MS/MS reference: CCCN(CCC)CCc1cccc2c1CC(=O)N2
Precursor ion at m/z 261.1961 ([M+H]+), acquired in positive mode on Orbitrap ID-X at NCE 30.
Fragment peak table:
Tall [> 30 %] | 114.128 [C7H16N+]
Medium [5–30 %] | 86.096 [C5H12N+],160.076 [C10H10NO+],261.196 [C16H25N2O+]
Short [≤ 5 %] | 132.081 [C9H10N+]
